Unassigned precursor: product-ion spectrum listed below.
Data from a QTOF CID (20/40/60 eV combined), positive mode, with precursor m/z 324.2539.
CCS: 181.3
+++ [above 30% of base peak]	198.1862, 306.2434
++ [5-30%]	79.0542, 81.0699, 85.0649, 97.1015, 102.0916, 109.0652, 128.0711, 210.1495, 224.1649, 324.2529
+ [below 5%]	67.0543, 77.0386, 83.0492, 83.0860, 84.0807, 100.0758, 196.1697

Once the [M+H]+ adduct is accounted for, M = 324.2539 - 1.0073 = 323.2466 Da.
10 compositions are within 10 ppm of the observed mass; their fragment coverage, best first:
C19H33NO3 +1.8 ppm, 100%
C12H33N7OS -0.3 ppm, 83%
C12H30FN7O2 +6.6 ppm, 79%
C13H34N5O2P +5.0 ppm, 76%
C14H34ClN5O +4.4 ppm, 51%
The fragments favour C19H33NO3 (+1.8 ppm; RDBE 4).
The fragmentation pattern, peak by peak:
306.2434 C19H32NO2+, loss of water (H2O)
198.1862 C12H24NO+, loss of C7H10O2
102.0916 C5H12NO+, loss of C14H22O2
85.0649 C5H9O+, loss of C14H25NO2
81.0699 C6H9+, loss of C13H25NO3
Verdict: 2-(1-hydroxycyclopentyl)-N-(4-methylcyclohexyl)-N-[(oxolan-2-yl)methyl]acetamide, formula C19H33NO3, SMILES CC1CCC(N(CC2CCCO2)C(=O)CC2(O)CCCC2)CC1.
